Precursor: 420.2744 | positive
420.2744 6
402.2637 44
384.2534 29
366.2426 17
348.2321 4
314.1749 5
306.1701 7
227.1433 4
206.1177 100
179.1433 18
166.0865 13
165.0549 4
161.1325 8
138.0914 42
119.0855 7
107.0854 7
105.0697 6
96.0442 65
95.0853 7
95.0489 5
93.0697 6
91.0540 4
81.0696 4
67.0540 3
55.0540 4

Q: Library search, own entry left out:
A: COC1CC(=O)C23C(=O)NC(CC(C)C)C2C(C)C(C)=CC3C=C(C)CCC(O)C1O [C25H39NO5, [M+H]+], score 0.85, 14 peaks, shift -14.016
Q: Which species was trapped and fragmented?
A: [M+H]+
Q: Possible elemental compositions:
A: C24H37NO5 (-0.1 ppm), C22H39F2NO2S (+0.4 ppm), C25H41NS2 (-2.2 ppm); 18 CHNOPSFCl formulas within 5 ppm
Q: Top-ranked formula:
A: C24H37NO5
Q: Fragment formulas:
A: 402.2637 C24H36NO4+; 384.2534 C24H34NO3+; 366.2426 C24H32NO2+; 306.1701 C17H24NO4+; 96.0442 C5H6NO+
Q: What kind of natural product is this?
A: Alkaloids; Pseudoalkaloids; Cytochalasan alkaloids
Q: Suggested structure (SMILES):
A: CC1=CC2C=C(C)C(C)C3C(CC(C)C)NC(=O)C23C(=O)CC(O)C(O)C(O)CC1
Q: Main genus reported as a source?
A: Aspergillus
Q: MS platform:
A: Orbitrap ID-X
Q: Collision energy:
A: merged NCE 15/20/60
